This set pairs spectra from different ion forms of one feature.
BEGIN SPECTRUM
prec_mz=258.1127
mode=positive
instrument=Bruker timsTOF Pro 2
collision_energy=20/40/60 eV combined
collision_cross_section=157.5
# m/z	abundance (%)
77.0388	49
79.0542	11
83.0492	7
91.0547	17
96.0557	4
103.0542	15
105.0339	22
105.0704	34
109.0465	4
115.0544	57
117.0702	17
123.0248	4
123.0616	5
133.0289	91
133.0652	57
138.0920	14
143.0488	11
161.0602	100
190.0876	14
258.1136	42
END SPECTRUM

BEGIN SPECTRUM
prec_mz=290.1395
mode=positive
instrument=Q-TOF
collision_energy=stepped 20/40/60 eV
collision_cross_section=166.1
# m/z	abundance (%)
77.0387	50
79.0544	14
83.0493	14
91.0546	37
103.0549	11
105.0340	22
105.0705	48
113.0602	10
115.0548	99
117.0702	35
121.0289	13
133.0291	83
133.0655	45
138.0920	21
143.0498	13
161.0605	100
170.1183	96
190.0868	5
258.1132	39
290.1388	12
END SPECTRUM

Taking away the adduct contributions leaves 289.1316 from 258.1127 as [M+H-CH3OH]+, 289.1322 from 290.1395 as [M+H]+.
Which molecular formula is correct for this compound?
C16H19NO4
Base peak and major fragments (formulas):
from the [M+H-CH3OH]+ precursor, 161.0602 C10H9O2+, 133.0652 C9H9O+, 133.0289 C8H5O2+, 115.0544 C9H7+, 77.0388 C6H5+
Annotation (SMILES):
O(C)C(=O)C1(CNC(=O)c2ccccc2OC2CC2)CC1
